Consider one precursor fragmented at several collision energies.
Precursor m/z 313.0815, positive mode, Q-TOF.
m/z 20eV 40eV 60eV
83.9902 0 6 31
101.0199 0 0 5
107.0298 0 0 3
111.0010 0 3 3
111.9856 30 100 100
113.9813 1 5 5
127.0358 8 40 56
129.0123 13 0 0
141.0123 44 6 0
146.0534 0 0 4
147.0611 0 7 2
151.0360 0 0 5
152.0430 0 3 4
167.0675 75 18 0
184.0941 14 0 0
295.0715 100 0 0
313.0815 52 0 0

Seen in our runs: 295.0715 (C14H13F2N2OS+) tops the low-energy scan, 111.9856 (C4H2NOS+) tops the high-energy scan.
{"adduct": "[M+H]+", "fragments": "295.0715 C14H13F2N2OS+, 184.0941 C10H12F2N+, 167.0675 C10H9F2+, 127.0358 C7H5F2+, 111.9856 C4H2NOS+, 83.9902 C3H2NS+", "formula": "C14H14F2N2O2S", "name": "N-{2-[(3,4-difluorophenyl)methyl]-3-hydroxypropyl}-1,3-thiazole-4-carboxamide", "smiles": "O=C(NCC(CO)Cc1ccc(F)c(F)c1)c1cscn1"}
